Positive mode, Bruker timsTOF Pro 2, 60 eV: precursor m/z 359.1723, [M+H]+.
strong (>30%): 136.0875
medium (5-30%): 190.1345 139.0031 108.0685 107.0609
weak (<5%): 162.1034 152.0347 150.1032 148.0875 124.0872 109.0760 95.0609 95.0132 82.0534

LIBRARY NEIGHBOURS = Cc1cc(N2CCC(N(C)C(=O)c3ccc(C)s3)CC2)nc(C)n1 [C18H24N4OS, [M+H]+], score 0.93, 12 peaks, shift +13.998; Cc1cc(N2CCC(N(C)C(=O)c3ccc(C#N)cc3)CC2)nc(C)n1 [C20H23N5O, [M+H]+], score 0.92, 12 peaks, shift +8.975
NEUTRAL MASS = 358.1641
FORMULA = C18H22N4O4
FRAGMENTS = 190.1345 C11H16N3+, 162.1034 C9H12N3+, 139.0031 C6H3O4+, 136.0875 C7H10N3+, 108.0685 C6H8N2+, 107.0609 C6H7N2+
SMILES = Cc1cc(N2CCC(N(C)C(=O)c3ccc(C(=O)O)o3)CC2)nc(C)n1
NAME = 5-{[1-(2,6-dimethylpyrimidin-4-yl)piperidin-4-yl](methyl)carbamoyl}furan-2-carboxylic acid
